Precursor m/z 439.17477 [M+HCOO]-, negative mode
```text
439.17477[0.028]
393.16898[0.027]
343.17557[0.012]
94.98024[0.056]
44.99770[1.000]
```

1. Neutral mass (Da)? 394.1772
2. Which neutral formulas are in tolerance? C17H28F6OS (+0.2 ppm), C17H23FN6O4 (+0.2 ppm), C19H27ClN4O3 (-1.5 ppm), C12H26F4N6O2S (-2.1 ppm), C20H22N6O3 (+3.1 ppm); 52 CHNOPSFCl formulas within 5 ppm
3. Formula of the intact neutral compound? C19H27ClN4O3
4. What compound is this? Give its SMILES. COc1ccc(Cl)cc1N1CCC(NC(=O)N2CCC(CC(N)=O)CC2)C1
5. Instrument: Orbitrap ID-X
6. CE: NCE 15%
